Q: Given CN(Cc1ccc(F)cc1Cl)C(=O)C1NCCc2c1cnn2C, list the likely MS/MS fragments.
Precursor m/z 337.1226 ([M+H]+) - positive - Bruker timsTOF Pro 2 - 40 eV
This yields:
{136.087 <1.00> 109.076 <0.08> 143.006 <0.06>}
